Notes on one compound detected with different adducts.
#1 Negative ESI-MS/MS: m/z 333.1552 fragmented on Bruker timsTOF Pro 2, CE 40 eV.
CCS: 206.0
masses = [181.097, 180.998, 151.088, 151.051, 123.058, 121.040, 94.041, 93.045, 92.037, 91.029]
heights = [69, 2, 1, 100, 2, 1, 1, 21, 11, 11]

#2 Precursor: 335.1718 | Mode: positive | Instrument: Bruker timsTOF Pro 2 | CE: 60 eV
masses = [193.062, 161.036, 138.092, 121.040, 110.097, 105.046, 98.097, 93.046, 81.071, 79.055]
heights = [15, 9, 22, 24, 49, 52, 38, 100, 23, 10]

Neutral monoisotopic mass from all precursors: 334.1625 from 333.1552 as [M-H]-; 334.1645 from 335.1718 as [M+H]+.
{"formula": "C16H22N4O4", "fragments": "from the [M-H]- precursor, 181.097 C9H13N2O2-; 151.051 C7H7N2O2-; 93.045 C5H5N2-; 91.029 C5H3N2-", "smiles": "COC(=O)c1cccc(NC(=O)CNC2(C(N)=O)CCCCC2)n1", "name": "methyl 6-{2-[(1-carbamoylcyclohexyl)amino]acetamido}pyridine-2-carboxylate"}
